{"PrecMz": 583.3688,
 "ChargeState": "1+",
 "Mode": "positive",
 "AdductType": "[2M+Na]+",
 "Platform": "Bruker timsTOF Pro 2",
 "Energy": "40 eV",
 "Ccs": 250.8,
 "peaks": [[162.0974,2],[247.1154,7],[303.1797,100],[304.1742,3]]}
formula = C14H24N4O2
fragments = 303.1797 C14H24N4NaO2+
